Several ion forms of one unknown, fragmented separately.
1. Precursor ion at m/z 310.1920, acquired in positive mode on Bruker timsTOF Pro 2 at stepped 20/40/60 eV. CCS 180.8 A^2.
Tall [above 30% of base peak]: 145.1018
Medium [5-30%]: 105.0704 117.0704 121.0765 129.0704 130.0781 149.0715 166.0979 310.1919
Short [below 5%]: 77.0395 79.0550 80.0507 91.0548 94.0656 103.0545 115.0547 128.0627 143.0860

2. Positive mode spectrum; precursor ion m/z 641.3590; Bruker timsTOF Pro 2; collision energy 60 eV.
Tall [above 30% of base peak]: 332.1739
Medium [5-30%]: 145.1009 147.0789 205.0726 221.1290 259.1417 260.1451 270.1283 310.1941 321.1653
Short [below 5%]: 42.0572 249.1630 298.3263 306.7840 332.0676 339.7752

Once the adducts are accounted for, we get 309.1847 from 310.1920 as [M+H]+, 309.1849 from 641.3590 as [2M+Na]+.
Question: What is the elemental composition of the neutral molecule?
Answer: C19H23N3O
Question: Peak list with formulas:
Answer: from the [M+H]+ precursor, 166.0979 C8H12N3O+; 149.0715 C8H9N2O+; 145.1018 C11H13+; 130.0781 C10H10+; 105.0704 C8H9+
Question: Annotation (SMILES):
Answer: Cc1ccc2c(c1)C(NC(=O)C1CC1c1cnn(C)c1)CCC2
